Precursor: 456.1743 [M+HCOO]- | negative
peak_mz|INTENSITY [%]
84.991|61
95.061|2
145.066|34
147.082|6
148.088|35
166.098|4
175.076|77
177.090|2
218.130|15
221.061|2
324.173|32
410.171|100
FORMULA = C20H24F3N3O3
PRECURSOR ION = C21H25F3N3O5-
SMILES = Cc1nn(C)cc1CCC(=O)NC1(c2cccc(OC(F)(F)F)c2)CCOCC1
INSTRUMENT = Bruker timsTOF Pro 2
COLLISION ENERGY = 40 eV
CCS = 198.3
